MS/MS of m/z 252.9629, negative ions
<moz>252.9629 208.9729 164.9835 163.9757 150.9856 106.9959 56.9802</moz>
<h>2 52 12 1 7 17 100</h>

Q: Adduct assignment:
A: [M-H]-
Q: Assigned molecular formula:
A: C10H6O4S2
Q: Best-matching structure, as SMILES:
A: s1c(C(=O)O)ccc1-c1ccc(C(=O)O)s1
Q: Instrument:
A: Orbitrap ID-X, MSn scans merged into one pseudo-MS2
Q: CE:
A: NCE 15/20/40/60 merged
